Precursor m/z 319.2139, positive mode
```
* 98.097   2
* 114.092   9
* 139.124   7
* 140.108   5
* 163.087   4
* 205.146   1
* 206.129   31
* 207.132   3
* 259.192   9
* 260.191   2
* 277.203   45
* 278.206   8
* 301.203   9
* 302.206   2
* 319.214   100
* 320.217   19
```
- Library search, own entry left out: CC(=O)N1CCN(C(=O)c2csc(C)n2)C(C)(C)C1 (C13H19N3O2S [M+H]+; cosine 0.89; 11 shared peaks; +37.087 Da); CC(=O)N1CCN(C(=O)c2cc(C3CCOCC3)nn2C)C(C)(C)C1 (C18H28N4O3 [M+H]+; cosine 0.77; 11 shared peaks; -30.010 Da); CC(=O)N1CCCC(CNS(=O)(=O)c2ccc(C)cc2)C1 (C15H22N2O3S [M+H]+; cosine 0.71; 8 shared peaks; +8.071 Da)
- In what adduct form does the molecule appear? [M+H]+
- Neutral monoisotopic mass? 318.2056
- Molecular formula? C17H26N4O2
- What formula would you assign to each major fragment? 277.203 C15H25N4O+; 259.192 C15H23N4+; 206.129 C11H16N3O+
- Structure, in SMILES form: CC(=O)N1CCN(C(=O)c2cnc(C(C)(C)C)nc2)C(C)(C)C1
- MS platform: Bruker timsTOF Pro 2
- Energy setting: 20 eV
- CCS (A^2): 183.0
